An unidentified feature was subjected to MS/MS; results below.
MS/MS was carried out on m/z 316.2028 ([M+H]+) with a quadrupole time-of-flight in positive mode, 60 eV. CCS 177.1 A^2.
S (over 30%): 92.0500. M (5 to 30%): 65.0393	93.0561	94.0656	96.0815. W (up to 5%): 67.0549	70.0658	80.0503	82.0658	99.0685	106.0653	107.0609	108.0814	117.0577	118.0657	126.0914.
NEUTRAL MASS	315.1947
FORMULA	C18H25N3O2
RDBE	8
SMILES	O=C1C(N(Cc2cccnc2)CC2CCCO2)CCN1C1CC1
NAME	1-cyclopropyl-3-{[(oxolan-2-yl)methyl][(pyridin-3-yl)methyl]amino}pyrrolidin-2-one
